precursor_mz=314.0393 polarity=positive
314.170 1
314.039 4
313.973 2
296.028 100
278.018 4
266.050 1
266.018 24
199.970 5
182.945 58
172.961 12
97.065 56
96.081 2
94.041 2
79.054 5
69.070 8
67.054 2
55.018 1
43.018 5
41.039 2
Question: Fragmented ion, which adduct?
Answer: [M+H]+
Question: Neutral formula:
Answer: C13H16BrNO3
Question: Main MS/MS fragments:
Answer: 296.028 C13H15BrNO2+; 182.945 C7H4BrO+; 97.065 C6H9O+
Question: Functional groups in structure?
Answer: amide, alcohol, benzene ring, aryl bromide
Question: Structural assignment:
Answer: OC1(CNC(=O)c2cccc(Br)c2)CCOCC1
Question: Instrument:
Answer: Orbitrap ID-X
Question: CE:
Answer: merged NCE 15/20/60
